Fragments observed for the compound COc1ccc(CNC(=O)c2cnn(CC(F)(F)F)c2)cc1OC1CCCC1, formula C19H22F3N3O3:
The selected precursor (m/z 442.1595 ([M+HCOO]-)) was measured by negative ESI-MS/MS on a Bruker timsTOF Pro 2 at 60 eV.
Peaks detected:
-----
65.0141: 0.183 = C3HN2-
68.9974: 0.197
109.0195: 1.000 = C5H2FN2-
110.0271: 0.259
136.0428: 0.462
136.0463: 0.089
149.0294: 0.124
149.0342: 0.498 = C5H4F3N2-
176.0198: 0.209
-----
CCS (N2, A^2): 200.4
